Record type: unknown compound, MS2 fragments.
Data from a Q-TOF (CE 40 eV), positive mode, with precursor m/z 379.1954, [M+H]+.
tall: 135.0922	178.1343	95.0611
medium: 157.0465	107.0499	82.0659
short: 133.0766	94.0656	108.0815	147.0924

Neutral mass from [M+H]+: 379.1954 - 1.0073 = 378.1881 Da.
Neutral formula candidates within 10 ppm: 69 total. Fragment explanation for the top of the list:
C16H25F3N4O3 +0.7 ppm, 100%
C14H22N10O3 +1.3 ppm, 100%
C11H23FN10O4 -1.7 ppm, 100%
C19H24F2N4O2 +3.7 ppm, 100%
No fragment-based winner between C19H24F2N4O2 and C14H22N10O3; C19H24F2N4O2 is assigned (+3.7 ppm, RDBE 9).
Which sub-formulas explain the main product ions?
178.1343 C10H16N3+, loss of C9H9F2NO2
157.0465 C8H7F2O+, loss of C11H18N4O
135.0922 C8H11N2+, loss of C11H14F2N2O2
94.0656 C6H8N+, loss of C13H17F2N3O2
82.0659 C5H8N+, loss of C14H17F2N3O2
The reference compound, Cn1cc(CC2CCN(CC(=O)NCc3ccc(OC(F)F)cc3)C2)cn1, has the formula C19H24F2N4O2.
